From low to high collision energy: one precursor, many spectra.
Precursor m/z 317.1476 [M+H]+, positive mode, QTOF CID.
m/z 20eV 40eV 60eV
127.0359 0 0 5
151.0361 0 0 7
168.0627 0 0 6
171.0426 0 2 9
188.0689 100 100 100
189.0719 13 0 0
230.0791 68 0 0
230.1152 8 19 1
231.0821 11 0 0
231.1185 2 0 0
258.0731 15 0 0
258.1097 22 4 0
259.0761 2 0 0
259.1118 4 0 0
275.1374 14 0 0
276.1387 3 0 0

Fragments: 275.1374 C13H18F3N2O+; 258.1097 C13H15F3NO+; 258.0731 C12H11F3NO2+; 230.1152 C12H15F3N+; 230.0791 C11H11F3NO+; 188.0689 C9H9F3N+
Formula: C15H19F3N2O2
Name: 2-acetamido-N-propyl-2-[3-(trifluoromethyl)phenyl]propanamide
Smiles: CCCNC(=O)C(C)(NC(C)=O)c1cccc(C(F)(F)F)c1
